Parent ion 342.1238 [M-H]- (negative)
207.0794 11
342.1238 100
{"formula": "C21H17N3O2", "fragments": "207.0794 C13H9N3-", "name": "3-(1H-benzimidazol-2-yl)-N-(1,3-benzodioxol-5-ylmethyl)aniline", "smiles": "c1cc(NCc2ccc3c(c2)OCO3)cc(-c2nc3ccccc3[nH]2)c1", "instrument": "Orbitrap ID-X", "collision_energy": "20% (normalized)"}
